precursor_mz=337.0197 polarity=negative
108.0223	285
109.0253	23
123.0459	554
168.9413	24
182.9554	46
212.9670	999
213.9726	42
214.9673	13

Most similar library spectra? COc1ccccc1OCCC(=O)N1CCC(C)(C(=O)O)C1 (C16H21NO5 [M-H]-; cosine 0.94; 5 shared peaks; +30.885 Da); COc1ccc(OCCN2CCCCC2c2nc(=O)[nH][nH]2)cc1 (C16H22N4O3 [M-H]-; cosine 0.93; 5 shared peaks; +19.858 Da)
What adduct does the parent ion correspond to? [M-H]-
Exact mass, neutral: 338.0266
Anyone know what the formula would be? C14H15BrN2O3
Product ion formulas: 212.9670 C7H6BrN2O-; 182.9554 C6H4BrN2-; 123.0459 C7H7O2-; 108.0223 C6H4O2-
Precursor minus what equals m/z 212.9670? C7H8O2
Enter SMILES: c1ccc(OCCNC(=O)c2cc(Br)c[nH]2)c(OC)c1
Instrument: Bruker timsTOF Pro 2
Collision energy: 20 eV
CCS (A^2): 173.3
